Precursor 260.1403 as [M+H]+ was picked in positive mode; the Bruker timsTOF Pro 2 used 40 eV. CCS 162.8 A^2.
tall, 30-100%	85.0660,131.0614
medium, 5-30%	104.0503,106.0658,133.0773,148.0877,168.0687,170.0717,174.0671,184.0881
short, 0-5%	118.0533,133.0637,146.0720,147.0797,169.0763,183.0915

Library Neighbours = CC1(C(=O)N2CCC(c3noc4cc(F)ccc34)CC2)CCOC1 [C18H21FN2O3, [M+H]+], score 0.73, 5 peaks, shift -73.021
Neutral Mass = 259.1321
Formula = C14H17N3O2
Fragments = 148.0877 C8H10N3+, 106.0658 C7H8N+, 85.0660 C5H9O+
Smiles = CCc1cccnc1-c1noc(C(OC)C2CC2)n1
